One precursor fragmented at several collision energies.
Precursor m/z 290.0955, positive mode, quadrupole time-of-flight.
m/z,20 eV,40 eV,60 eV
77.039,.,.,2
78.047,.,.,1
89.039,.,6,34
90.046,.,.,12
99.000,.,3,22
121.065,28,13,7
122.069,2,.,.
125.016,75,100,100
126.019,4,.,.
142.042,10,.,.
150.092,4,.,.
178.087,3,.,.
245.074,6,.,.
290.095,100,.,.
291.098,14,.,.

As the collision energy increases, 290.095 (C16H17ClNO2+) gives way to 125.016 (C7H6Cl+) as the dominant ion.
adduct: [M+H]+
formula: C16H16ClNO2
smiles: COc1ccc(CC(=O)NCc2cccc(Cl)c2)cc1
